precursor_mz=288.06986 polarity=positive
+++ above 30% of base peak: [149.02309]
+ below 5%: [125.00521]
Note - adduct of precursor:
[M+H-H2O]+
Which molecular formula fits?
C15H15NO4S
Formula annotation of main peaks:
149.02309 C8H5O3+
Identify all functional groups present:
amide, alcohol, benzene ring, thiophene
Suggested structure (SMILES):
Cc1ccsc1C(O)CNC(=O)c1ccc2c(c1)OCO2
Which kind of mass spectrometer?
Orbitrap ID-X
Collision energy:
NCE 30%
